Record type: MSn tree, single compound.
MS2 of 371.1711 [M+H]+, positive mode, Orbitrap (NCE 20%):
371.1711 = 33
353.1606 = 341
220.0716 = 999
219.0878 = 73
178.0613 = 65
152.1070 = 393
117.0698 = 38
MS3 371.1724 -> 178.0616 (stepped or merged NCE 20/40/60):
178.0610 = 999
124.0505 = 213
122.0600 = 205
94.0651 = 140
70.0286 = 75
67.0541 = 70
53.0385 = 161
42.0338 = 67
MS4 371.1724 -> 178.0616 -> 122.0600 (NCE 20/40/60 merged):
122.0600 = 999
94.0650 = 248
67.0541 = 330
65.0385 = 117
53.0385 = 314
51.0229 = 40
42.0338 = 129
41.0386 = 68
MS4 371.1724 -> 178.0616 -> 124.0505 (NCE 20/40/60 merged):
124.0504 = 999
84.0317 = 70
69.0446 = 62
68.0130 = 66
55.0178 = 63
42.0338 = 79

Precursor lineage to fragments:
C19H23N4O4+ -(C11H15NO2)-> C8H8N3O2+ -(CN2O)-> C7H8NO+
C19H23N4O4+ -(C11H15NO2)-> C8H8N3O2+ -(C3H2O)-> C5H6N3O+
- what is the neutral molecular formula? C19H22N4O4
- What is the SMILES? Cc1[nH]c2cc(=O)[nH]n2c(=O)c1CCC(=O)NC(CO)Cc1ccccc1
